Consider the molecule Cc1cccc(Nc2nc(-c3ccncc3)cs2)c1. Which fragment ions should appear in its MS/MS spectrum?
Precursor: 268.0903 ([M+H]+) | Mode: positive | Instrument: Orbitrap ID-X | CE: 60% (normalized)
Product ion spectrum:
+++ >30%: m/z 151.0326	136.0217	124.0216	105.0448	268.0908 [C15H14N3S+]	118.0526	119.0605
++ 5-30%: m/z 104.0495 [C7H6N+]	236.1188	80.0495 [C5H6N+]	93.0573 [C6H7N+]	106.0526	62.0183	79.0417 [C5H5N+]	92.0495 [C6H6N+]	176.0281 [C8H6N3S+]
